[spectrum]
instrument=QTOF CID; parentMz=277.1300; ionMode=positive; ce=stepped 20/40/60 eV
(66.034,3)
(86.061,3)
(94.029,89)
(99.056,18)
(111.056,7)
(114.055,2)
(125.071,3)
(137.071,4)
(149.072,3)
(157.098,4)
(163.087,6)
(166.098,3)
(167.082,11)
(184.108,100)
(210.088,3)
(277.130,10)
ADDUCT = [M+H]+
FORMULA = C13H16N4O3
GROUPS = amide, pyrazole
SMILES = Cn1cc(OC2COCC2NC(=O)c2ccc[nH]2)cn1
